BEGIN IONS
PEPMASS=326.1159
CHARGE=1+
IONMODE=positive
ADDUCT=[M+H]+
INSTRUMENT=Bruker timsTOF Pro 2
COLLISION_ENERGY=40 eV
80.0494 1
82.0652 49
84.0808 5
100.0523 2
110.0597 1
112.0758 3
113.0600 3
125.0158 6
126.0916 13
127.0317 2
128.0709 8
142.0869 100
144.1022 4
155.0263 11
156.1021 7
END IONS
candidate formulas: C16H20ClNO4 (+1.7 ppm), C12H21F2N3OS2 (-2.4 ppm), C14H25ClFNS2 (-4.5 ppm), C7H19ClF3N7S (+7.1 ppm); 56 CHNOPSFCl formulas within 10 ppm
formula: C16H20ClNO4
fragments: 142.0869 C7H12NO2+; 126.0916 C7H12NO+; 82.0652 C5H8N+
diagnostic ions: 125.0158 = chlorobenzyl; 84.0808 = tetrahydropyridinium (piperidine type)
smiles: COC(=O)C1CCN(C(=O)COc2c(C)cccc2Cl)CC1
